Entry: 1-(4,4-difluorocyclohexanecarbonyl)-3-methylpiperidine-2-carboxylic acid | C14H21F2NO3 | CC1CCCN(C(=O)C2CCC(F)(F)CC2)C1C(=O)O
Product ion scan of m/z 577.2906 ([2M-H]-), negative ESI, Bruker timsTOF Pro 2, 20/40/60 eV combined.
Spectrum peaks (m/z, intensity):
142.0873 6 C7H12NO2-
204.1397 6 C13H18NO-
224.1460 11 C13H19FNO-
288.1422 100 C14H20F2NO3-
Collision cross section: 229.8
